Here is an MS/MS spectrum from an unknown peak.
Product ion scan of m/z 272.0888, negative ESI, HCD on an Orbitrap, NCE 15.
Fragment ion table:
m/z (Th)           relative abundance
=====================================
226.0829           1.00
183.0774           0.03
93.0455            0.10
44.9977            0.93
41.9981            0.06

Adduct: [M+HCOO]-
Formula: C9H13N3O4
Smiles: Nc1ccn(C2CC(O)C(CO)O2)c(=O)n1
